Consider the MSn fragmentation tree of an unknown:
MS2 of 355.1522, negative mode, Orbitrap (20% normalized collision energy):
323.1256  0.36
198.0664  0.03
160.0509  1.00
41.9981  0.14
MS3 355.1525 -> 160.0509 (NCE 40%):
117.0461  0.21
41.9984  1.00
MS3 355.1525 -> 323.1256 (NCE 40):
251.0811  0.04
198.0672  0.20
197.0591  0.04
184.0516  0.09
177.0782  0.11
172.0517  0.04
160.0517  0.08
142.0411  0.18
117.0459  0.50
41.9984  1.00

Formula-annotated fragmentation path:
C17H19N6O3- -(C9H13N3O2)-> C8H6N3O-
C17H19N6O3- -(CH4O)-> C16H15N6O2-
Q: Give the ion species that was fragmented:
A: [M-H]-
Q: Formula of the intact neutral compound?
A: C17H20N6O3
Q: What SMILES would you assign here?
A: CCn1c(C2CC(OC)CN2C(=O)c2ccc3nccn3c2)n[nH]c1=O
